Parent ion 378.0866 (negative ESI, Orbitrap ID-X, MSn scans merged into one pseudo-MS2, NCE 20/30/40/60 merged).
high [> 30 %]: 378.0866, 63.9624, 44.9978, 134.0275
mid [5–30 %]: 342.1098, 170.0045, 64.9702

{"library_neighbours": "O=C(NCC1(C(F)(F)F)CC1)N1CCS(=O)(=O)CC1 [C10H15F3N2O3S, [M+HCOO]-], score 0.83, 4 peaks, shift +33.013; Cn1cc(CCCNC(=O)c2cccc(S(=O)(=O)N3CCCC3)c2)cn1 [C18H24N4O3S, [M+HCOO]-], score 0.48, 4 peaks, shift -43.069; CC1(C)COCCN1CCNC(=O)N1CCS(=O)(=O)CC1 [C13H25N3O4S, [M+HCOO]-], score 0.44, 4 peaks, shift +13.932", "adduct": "[M+Cl]-", "candidate_formulas": "C12H20F3N3O3S (-1.6 ppm), C11H23Cl2N5O3 (-1.7 ppm), C15H22FN3OS2 (-4.8 ppm); 32 CHNOPSFCl formulas within 5 ppm", "formula": "C12H20F3N3O3S", "smiles": "O=C(NCC1CCN(CC(F)(F)F)C1)N1CCS(=O)(=O)CC1"}
